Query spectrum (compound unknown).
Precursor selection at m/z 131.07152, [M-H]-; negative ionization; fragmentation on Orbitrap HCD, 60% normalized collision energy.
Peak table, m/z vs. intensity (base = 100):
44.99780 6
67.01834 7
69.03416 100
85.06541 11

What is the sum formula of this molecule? C6H12O3
Top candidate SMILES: C(O)(CC(C)C)C(=O)O
What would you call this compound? (R)-2-Hydroxy-4-methylpentanoic acid
